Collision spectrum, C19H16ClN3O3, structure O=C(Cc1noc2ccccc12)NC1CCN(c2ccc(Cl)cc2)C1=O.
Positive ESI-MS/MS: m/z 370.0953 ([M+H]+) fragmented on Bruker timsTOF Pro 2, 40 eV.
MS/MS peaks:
[77.0386; 44 / 104.0498; 67 / 132.0447; 307 / 133.0287; 76 / 138.0109; 64 / 140.0265; 999 / 160.0399; 499 / 166.0426; 65 / 194.0371; 291 / 211.0632; 116]
Ion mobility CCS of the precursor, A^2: 190.0
